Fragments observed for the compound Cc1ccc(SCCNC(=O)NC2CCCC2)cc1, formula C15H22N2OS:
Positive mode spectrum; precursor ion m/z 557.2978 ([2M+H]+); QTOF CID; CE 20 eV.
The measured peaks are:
279.1534;999,168.0851;284,151.0586;87
